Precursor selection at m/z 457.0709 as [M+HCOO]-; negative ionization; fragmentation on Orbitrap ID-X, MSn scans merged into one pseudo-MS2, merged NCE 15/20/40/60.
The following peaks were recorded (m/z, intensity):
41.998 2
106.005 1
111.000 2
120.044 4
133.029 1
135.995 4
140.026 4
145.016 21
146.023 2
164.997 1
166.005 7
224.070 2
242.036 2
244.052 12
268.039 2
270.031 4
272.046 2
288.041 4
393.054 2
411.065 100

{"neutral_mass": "412.0745", "formula": "C22H18Cl2N2O2", "smiles": "O=C(NCc1ccc(Cl)cc1)c1ccccc1C(=O)NCc1ccc(Cl)cc1", "name": "N~1~,N~2~-bis(4-chlorobenzyl)phthalamide"}
